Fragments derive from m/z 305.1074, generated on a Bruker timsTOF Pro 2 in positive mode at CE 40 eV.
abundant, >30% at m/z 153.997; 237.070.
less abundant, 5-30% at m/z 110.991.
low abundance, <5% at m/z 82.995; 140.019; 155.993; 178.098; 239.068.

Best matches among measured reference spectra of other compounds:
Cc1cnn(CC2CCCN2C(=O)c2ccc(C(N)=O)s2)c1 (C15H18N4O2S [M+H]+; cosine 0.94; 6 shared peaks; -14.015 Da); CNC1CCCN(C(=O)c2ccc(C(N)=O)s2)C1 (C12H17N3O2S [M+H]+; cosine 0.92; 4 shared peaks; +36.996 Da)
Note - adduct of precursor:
[M+H]+
Neutral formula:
C14H16N4O2S
Which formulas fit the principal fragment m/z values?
237.070 C11H13N2O2S+, 153.997 C6H4NO2S+, 110.991 C5H3OS+
Assigned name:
5-{2-[(1H-pyrazol-1-yl)methyl]pyrrolidine-1-carbonyl}thiophene-2-carboxamide
Assigned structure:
NC(=O)c1ccc(C(=O)N2CCCC2Cn2cccn2)s1
